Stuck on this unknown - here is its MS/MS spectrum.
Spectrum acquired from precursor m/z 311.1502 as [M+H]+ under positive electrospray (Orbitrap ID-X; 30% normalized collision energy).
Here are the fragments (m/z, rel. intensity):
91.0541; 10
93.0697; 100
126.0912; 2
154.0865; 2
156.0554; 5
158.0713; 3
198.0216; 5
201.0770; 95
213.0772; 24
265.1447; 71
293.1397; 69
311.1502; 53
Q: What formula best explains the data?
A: C17H18N4O2
Q: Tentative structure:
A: C1(O)CCC2CCN(C(=O)c3ccnc(-c4ccccn4)n3)C12
